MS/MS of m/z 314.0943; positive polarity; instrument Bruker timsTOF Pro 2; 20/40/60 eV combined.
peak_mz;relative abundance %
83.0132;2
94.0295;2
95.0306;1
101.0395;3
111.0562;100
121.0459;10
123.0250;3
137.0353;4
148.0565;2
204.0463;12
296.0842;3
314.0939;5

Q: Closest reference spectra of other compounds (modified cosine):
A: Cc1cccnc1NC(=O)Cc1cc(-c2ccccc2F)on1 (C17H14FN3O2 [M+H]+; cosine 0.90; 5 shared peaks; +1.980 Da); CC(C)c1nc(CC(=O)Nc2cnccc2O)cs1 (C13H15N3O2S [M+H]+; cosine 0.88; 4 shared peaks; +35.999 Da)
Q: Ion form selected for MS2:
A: [M+H]+
Q: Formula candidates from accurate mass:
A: C8H14ClF2N7O2 (+1.5 ppm), C16H12FN3O3 (+2.4 ppm), C12H11N9S (+3.9 ppm), C11H18F2NO5P (-6.5 ppm), C14H20NO3PS (-10.0 ppm); 55 CHNOPSFCl formulas within 10 ppm
Q: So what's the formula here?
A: C16H12FN3O3
Q: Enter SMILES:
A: n1c(CC(=O)Nc2cnccc2O)coc1-c1ccc(F)cc1
